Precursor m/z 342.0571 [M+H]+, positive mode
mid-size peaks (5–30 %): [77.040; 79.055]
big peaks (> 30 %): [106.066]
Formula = C15H16ClNO4S
Fragments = 106.066 C7H8N+; 79.055 C6H7+; 77.040 C6H5+
Groups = alcohol, methoxy, aniline nitrogen, sulfonamide, benzene ring, aryl chloride
Name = 5-chloro-N-(2-hydroxyethyl)-2-methoxy-N-phenylbenzene-1-sulfonamide
Smiles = COc1ccc(Cl)cc1S(=O)(=O)N(CCO)c1ccccc1
Instrument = Bruker timsTOF Pro 2
Collision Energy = 60 eV
Ccs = 166.3
